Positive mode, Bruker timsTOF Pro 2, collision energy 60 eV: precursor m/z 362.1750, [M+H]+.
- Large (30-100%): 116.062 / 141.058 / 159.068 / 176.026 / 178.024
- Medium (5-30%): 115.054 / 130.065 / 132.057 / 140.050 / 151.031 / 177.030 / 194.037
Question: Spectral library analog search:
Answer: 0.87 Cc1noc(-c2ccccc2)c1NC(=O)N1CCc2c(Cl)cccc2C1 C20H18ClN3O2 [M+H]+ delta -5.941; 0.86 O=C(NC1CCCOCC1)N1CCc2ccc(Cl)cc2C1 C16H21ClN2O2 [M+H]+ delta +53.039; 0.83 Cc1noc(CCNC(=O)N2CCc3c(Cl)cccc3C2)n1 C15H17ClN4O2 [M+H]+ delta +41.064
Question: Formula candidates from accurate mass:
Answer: C18H24ClN5O (+2.2 ppm), C21H20FN5 (-7.1 ppm), C18H29F2NS2 (-8.9 ppm); 62 CHNOPSFCl formulas within 10 ppm
Question: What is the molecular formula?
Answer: C18H24ClN5O
Question: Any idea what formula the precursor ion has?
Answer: C18H25ClN5O+
Question: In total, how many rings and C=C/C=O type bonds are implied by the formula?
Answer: 9
Question: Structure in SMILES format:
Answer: CN(C)C(CNC(=O)N1CCc2ccc(Cl)cc2C1)c1cnn(C)c1
